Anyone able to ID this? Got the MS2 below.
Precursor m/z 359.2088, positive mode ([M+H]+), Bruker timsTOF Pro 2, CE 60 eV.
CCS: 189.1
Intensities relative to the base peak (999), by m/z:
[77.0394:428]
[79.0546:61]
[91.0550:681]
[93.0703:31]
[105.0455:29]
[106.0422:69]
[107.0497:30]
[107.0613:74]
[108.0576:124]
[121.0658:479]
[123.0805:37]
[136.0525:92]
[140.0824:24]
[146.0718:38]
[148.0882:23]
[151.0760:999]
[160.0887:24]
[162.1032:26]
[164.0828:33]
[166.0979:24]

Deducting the [M+H]+ adduct from the precursor gives 359.2088 - 1.0073 = 358.2015 Da.
Even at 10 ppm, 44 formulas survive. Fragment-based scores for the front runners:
C12H26N10OS +1.0 ppm, 100%
C17H31N2O4P -1.7 ppm, 100%
C19H26N4O3 +2.9 ppm, 100%
Parsimony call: C19H26N4O3 (+2.9 ppm, RDBE 9) beats C12H26N10OS, which covers the fragments equally but needs more heteroatom kinds.
Key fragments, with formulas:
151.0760 C9H11O2+, loss of C10H16N4O
136.0525 C6H6N3O+, loss of C13H21NO2
121.0658 C8H9O+, loss of C11H18N4O2
108.0576 C5H6N3+, loss of C14H21NO3
107.0613 C6H7N2+, loss of C13H20N2O3
91.0550 C7H7+, loss of C12H20N4O3; benzyl/tropylium
77.0394 C6H5+, loss of C13H22N4O3; phenyl
Substructure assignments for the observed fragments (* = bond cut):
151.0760 *Cc1cc(OC)cc(OC)c1
136.0525 *Nc1cc(C)nc(CO)n1
108.0576 *Nc1cc(C)nc(*)n1
107.0613 *Cc1nc(*)cc(C)n1
The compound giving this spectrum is [4-({1-[(3,5-dimethoxyphenyl)methyl]pyrrolidin-3-yl}amino)-6-methylpyrimidin-2-yl]methanol, C19H26N4O3, SMILES COc1cc(CN2CCC(Nc3cc(C)nc(CO)n3)C2)cc(OC)c1.
